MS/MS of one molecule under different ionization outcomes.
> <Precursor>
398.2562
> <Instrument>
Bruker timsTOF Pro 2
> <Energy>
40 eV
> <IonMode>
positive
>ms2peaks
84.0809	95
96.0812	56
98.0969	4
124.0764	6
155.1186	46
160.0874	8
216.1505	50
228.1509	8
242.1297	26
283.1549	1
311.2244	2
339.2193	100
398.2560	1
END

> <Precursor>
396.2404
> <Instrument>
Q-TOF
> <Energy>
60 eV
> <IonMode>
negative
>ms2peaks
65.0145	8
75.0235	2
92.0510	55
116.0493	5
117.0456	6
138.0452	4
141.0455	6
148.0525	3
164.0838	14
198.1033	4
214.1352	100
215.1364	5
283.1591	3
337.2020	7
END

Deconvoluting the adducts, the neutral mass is 397.2489 from 398.2562 as [M+H]+, 397.2477 from 396.2404 as [M-H]-.
- Candidate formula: C22H31N5O2
- Assign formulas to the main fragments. from the [M-H]- precursor, 337.2020 C20H25N4O-, 214.1352 C13H16N3-, 164.0838 C8H10N3O-, 92.0510 C6H6N-, 65.0145 C3HN2-
- Translate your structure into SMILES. CNC(=O)C1CCCCN1CC(=O)Nc1cc(C(C)(C)C)nn1-c1ccccc1
